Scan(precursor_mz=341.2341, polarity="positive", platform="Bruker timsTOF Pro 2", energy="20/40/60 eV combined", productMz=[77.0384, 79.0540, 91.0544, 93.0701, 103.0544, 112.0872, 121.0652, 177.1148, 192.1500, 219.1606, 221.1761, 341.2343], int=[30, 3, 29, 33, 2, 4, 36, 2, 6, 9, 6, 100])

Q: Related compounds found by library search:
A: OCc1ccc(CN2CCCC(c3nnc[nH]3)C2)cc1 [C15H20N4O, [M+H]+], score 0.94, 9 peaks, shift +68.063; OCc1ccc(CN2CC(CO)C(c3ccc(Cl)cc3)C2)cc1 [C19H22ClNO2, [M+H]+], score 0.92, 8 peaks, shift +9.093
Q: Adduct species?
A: [M+H]+
Q: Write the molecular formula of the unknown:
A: C20H28N4O
Q: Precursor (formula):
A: C20H29N4O+
Q: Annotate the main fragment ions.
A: 219.1606 C12H19N4+; 121.0652 C8H9O+; 93.0701 C7H9+; 91.0544 C7H7+; 77.0384 C6H5+
Q: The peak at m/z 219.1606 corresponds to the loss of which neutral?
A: C8H10O
Q: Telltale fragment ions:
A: 91.0544 = benzyl/tropylium; 77.0384 = phenyl
Q: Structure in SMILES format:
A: CC(C)c1n[nH]c(C2CN(Cc3ccc(CO)cc3)CC2C2CC2)n1
